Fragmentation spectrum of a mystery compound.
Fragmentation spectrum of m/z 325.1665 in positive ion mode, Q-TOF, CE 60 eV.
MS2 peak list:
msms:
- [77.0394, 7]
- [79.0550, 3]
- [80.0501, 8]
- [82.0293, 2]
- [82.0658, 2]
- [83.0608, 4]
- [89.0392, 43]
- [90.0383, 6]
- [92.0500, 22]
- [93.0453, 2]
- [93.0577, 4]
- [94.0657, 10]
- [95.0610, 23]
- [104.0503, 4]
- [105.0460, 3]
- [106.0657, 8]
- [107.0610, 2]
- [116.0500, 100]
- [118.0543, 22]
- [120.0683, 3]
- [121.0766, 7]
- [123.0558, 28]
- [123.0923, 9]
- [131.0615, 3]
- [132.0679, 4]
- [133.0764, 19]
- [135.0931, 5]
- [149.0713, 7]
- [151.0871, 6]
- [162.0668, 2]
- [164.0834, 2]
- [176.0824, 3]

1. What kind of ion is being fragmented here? [M+H]+
2. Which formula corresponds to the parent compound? C18H20N4O2
3. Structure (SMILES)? CN(Cc1cccc(C#N)c1)C(=O)c1cn(C)nc1C1CCOC1
